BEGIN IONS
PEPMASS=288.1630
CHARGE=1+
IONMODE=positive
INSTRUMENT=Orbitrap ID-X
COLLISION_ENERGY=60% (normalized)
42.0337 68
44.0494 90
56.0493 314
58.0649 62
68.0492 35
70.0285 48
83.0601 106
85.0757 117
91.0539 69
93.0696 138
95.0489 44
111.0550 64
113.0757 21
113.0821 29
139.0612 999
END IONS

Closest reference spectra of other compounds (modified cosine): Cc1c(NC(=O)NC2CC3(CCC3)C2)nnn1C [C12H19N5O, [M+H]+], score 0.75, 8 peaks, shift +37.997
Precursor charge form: [M+H]+
What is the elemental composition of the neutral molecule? C12H19F2N5O
Identify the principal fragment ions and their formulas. 139.0612 C5H7N4O+, 93.0696 C7H9+, 85.0757 C4H9N2+, 83.0601 C4H7N2+, 56.0493 C3H6N+
Q: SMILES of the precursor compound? Cc1c(NC(=O)NCC2CCCCC2(F)F)nnn1C
Name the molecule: 1-[(2,2-difluorocyclohexyl)methyl]-3-(1,5-dimethyl-1H-1,2,3-triazol-4-yl)urea
